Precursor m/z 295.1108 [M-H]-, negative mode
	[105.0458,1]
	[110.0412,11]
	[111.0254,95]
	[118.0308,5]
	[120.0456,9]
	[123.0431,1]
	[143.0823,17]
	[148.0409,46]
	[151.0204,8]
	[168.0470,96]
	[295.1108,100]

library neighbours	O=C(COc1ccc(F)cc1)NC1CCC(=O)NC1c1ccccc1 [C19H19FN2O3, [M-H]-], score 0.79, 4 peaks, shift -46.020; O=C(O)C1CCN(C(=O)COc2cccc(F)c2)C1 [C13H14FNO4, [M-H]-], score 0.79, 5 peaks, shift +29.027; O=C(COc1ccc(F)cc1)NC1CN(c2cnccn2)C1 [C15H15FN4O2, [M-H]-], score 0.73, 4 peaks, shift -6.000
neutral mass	296.1172
candidate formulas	C16H21ClO3 (+0.5 ppm), C14H17FN2O4 (+2.8 ppm), C9H17F5N2O3 (+7.2 ppm); 32 CHNOPSFCl formulas within 10 ppm
formula	C14H17FN2O4
groups	amide, alcohol, benzene ring, piperidine, aryl fluoride
smiles	NC(=O)C1(O)CCN(C(=O)COc2ccccc2F)CC1
name	1-[2-(2-fluorophenoxy)acetyl]-4-hydroxypiperidine-4-carboxamide
instrument	Bruker timsTOF Pro 2
collision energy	20 eV
ccs	169.2
